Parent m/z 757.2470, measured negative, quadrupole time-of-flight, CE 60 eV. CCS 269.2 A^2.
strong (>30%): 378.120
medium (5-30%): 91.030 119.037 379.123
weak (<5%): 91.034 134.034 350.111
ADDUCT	[2M-H]-
NEUTRAL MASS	379.1256
FORMULA	C17H16F3N5O2
PRECURSOR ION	C34H31F6N10O4-
SMILES	c1cc(CC(CO)CNC(=O)c2ccc3[nH]nnc3n2)ccc1C(F)(F)F
NAME	N-(3-hydroxy-2-{[4-(trifluoromethyl)phenyl]methyl}propyl)-1H-[1,2,3]triazolo[4,5-b]pyridine-5-carboxamide
